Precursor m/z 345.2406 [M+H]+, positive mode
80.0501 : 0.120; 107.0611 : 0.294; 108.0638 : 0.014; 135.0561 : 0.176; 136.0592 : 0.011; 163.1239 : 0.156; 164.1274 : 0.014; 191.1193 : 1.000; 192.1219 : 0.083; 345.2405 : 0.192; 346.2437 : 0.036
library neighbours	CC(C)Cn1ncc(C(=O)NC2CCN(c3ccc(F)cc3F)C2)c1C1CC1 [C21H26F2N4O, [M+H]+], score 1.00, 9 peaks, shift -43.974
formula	C18H28N6O
fragments	191.1193 C11H15N2O+, 163.1239 C10H15N2+, 135.0561 C7H7N2O+, 107.0611 C6H7N2+
smiles	CC(C)Cn1ncc(C(=O)NCc2n[nH]c(C(C)(C)C)n2)c1C1CC1
instrument	Bruker timsTOF Pro 2
collision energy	stepped 20/40/60 eV
ccs	192.8
